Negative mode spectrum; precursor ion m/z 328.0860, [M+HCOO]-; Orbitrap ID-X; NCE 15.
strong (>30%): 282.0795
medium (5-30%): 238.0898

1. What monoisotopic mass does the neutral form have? 283.0878
2. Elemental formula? C13H17NO4S
3. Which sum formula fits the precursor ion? C14H18NO6S-
4. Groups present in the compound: carboxylic acid, sulfonamide, benzene ring, piperidine
5. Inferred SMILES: Cc1ccc(S(=O)(=O)N2CCCC(C(=O)O)C2)cc1
